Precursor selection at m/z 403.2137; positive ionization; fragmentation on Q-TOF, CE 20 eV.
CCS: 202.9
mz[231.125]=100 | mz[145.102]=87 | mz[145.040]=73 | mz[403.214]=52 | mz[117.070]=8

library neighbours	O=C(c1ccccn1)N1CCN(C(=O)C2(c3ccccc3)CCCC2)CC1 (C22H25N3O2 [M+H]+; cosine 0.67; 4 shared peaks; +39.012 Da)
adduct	[M+H]+
formula	C24H26N4O2
smiles	Cc1ccccc1C1(C(=O)N2CCN(C(=O)c3ccc4[nH]cnc4c3)CC2)CCC1
